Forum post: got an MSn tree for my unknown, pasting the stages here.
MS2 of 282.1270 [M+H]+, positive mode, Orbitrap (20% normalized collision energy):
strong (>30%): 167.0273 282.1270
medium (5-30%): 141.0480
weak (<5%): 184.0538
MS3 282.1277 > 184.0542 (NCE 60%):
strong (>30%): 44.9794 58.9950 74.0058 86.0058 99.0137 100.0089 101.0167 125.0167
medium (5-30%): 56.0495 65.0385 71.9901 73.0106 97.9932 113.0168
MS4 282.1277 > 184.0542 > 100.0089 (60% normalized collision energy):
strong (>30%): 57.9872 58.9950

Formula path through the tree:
C13H20N3O2S+ -(C6H10O)-> C7H10N3OS+ -(C4H6NO)-> C3H4N2S+
Assigned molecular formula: C13H19N3O2S
SMILES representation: CC(NC(=O)c1cnc(NC2CC2)s1)C1CCOC1
